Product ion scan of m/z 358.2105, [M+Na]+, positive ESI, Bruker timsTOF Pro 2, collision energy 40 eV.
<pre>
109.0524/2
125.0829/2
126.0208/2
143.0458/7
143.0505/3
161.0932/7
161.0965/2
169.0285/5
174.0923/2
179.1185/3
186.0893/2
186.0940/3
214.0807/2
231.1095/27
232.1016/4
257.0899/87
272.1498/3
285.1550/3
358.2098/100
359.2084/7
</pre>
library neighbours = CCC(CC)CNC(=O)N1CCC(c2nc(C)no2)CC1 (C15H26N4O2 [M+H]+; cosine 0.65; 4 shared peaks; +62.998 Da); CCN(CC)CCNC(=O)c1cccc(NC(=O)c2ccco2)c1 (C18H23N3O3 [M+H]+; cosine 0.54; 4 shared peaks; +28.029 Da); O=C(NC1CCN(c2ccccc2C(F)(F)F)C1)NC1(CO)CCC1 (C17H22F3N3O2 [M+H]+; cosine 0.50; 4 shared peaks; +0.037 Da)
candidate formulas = C18H29N3O3 (+1.2 ppm), C11H26FN9O2 (+5.8 ppm), C18H29F4N (-7.0 ppm), C15H33N3O3S (-8.9 ppm), C14H25N9O (+9.2 ppm); 16 CHNOPSFCl formulas within 10 ppm
formula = C18H29N3O3
smiles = CCC(NC(=O)NCc1cccc(OCC(=O)N(C)C)c1)C(C)C
